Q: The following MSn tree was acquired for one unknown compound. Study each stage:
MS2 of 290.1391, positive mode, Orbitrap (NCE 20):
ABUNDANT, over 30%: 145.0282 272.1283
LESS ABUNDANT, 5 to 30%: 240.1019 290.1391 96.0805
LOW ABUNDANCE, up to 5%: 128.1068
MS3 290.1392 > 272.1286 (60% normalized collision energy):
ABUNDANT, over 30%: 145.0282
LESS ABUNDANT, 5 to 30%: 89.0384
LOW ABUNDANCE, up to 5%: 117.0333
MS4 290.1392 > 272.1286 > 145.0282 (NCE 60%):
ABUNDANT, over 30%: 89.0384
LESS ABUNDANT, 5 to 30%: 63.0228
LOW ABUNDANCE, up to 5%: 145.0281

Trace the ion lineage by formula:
C16H20NO4+ -(H2O)-> C16H18NO3+ -(C7H13NO)-> C9H5O2+
Adduct	[M+H]+
Formula	C16H19NO4
Smiles	COCC1(O)CCN(C(=O)c2coc3ccccc23)CC1
